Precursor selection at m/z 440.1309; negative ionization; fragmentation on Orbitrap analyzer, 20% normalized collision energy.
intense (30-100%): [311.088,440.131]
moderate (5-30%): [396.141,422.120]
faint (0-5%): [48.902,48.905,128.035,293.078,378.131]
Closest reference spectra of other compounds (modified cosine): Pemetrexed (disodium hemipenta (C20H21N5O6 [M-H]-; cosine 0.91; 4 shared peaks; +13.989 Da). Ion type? [M-H]-. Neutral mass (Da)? 441.1397. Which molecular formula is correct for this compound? C19H19N7O6. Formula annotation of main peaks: 422.120 C19H16N7O5-; 396.141 C18H18N7O4-. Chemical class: Carboxylic acids and derivatives / Amino acids, peptides, and analogues. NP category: Alkaloids; Pseudoalkaloids; pteridine alkaloids. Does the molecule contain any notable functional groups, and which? carboxylic acid, amide, aniline nitrogen, benzene ring, pyrimidine. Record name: 2-((4-((2-Amino-4-Oxo-1H-Pteridin-6-Yl)Methylamino)Benzoyl)Amino)Pentanedioic Acid. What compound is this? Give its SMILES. c1(NCc2cnc3[nH]c(N)nc(=O)c3n2)ccc(C(=O)NC(CCC(=O)O)C(=O)O)cc1.
